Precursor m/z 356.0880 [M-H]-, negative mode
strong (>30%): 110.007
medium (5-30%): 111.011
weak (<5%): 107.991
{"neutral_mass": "357.0947", "candidate_formulas": "C13H19F3NO5P (0.0 ppm), C13H19F4N3S2 (-1.1 ppm), C18H16FN3O2S (+1.5 ppm), C11H13F2N9OS (+5.9 ppm); 102 CHNOPSFCl formulas within 10 ppm", "formula": "C18H16FN3O2S", "fragments": "110.007 C5H4NS-", "rdbe": "12", "smiles": "c1cc(F)ccc1CNC(=O)c1cccnc1SCc1cc(C)on1", "instrument": "Bruker timsTOF Pro 2", "collision_energy": "60 eV", "ccs": "187.7"}
